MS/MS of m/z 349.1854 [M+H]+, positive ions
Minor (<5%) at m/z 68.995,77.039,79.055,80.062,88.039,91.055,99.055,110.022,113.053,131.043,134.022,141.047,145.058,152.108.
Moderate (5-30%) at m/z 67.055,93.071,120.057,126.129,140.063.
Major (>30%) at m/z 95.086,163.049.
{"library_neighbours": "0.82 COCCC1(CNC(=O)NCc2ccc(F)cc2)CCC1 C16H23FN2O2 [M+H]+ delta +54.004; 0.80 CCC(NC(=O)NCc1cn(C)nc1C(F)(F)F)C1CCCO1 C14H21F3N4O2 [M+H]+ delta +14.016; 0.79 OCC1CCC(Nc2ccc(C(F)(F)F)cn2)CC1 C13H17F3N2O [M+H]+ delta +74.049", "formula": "C15H23F3N4O2", "precursor_ion": "C15H24F3N4O2+", "fragments": "163.049 C6H6F3N2+; 134.022 C5H3F3N+; 126.129 C8H16N+; 95.086 C7H11+; 67.055 C5H7+", "groups": "alcohol; urea; pyrazole; trifluoromethyl", "smiles": "CN(CC1CCCCC1O)C(=O)NCc1cn(C)nc1C(F)(F)F", "instrument": "Bruker timsTOF Pro 2", "collision_energy": "60 eV", "ccs": "177.3"}
